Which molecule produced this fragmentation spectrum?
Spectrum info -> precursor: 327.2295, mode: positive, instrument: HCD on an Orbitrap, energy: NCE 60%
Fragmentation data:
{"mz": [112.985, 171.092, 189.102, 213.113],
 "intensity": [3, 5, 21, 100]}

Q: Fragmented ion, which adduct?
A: [M+H]+
Q: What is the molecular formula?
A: C18H26N6
Q: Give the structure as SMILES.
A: c1(C)nc(NC2=NCN(CCCC)CN2)nc2ccc(CC)cc12
